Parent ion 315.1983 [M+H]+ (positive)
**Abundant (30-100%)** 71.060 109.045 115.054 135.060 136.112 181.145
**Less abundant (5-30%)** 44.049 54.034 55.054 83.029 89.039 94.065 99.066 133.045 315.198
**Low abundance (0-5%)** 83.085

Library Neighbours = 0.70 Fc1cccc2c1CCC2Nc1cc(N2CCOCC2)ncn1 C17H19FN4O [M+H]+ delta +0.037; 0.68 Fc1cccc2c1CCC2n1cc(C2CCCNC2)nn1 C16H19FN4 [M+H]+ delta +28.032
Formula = C18H23FN4
Precursor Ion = C18H24FN4+
Fragments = 181.145 C9H17N4+, 135.060 C9H8F+, 115.054 C9H7+
Diagnostic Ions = 109.045 = fluorobenzyl
Rdbe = 9
Groups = secondary amine; benzene ring; aryl fluoride
Smiles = Fc1cccc2c1CCC2n1cc(CNC2CCCCC2)nn1
Instrument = Orbitrap ID-X, MSn scans merged into one pseudo-MS2
Collision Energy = NCE 20/30/40/60 merged
